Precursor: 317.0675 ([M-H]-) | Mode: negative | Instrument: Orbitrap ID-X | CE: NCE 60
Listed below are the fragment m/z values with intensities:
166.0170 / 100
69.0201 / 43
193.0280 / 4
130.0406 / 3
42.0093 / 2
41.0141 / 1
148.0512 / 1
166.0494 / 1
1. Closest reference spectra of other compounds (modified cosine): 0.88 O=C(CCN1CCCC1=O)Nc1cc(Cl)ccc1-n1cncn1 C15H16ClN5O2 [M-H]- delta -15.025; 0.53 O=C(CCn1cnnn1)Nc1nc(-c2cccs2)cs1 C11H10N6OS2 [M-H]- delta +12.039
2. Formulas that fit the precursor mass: C17H18O2S2 (-0.1 ppm), C12H11ClN8O (+1.1 ppm), C17H13ClF2N2 (+3.9 ppm); 39 CHNOPSFCl formulas within 5 ppm
3. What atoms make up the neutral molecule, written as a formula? C12H11ClN8O
4. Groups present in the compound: amide; benzene ring; aryl chloride
5. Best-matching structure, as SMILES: O=C(CCn1cnnn1)Nc1cc(Cl)ccc1-n1cncn1
